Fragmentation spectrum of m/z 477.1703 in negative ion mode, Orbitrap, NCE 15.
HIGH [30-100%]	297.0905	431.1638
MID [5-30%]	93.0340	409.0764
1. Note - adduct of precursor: [M+HCOO]-
2. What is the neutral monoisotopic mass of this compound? 432.1719
3. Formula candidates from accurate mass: C22H28N2O5S (+0.5 ppm), C14H23F2N10O2P (+2.3 ppm), C25H27F3OS (-3.2 ppm); 91 CHNOPSFCl formulas within 5 ppm
4. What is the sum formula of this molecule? C22H28N2O5S
5. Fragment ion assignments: 431.1638 C22H27N2O5S-; 297.0905 C13H17N2O4S-; 93.0340 C6H5O-
6. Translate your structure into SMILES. COc1ccc(CCS(=O)(=O)NCC2CCN(C(=O)Oc3ccccc3)CC2)cc1
